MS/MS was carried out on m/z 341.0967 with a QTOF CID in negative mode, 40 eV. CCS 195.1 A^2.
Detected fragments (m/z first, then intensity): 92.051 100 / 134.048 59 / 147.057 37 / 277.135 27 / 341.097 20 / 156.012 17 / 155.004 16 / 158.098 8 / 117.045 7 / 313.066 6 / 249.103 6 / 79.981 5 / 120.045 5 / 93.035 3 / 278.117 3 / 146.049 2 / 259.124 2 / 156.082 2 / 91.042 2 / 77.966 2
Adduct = [M-H]-
Neutral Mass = 342.1038
Precursor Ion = C18H17N2O3S-
Fragments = 313.066 C16H13N2O3S-; 158.098 C11H12N-; 156.012 C6H6NO2S-; 155.004 C6H5NO2S-; 92.051 C6H6N-
Neutral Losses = C2H4 (ethylene) to 313.066
Formula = C18H18N2O3S
Rdbe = 11
Groups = amide, sulfonamide, benzene ring
Smiles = NS(=O)(=O)c1ccc(C(=O)NC2C3CCc4ccccc4C32)cc1
